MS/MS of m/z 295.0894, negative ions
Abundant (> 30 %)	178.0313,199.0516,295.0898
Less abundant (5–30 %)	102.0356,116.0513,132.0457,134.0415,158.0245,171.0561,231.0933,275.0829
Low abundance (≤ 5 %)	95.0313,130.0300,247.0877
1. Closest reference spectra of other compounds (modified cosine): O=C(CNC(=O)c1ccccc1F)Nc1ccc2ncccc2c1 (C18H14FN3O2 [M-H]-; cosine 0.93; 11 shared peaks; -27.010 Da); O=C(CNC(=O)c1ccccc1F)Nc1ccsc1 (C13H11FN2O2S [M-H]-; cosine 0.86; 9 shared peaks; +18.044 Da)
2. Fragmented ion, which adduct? [M-H]-
3. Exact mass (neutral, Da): 296.0961
4. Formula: C17H13FN2O2
5. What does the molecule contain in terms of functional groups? amide; benzene ring; aryl fluoride; alkyne
6. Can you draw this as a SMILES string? C#Cc1cccc(NC(=O)CNC(=O)c2ccccc2F)c1
7. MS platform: Bruker timsTOF Pro 2
8. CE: 20 eV
9. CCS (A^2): 173.3
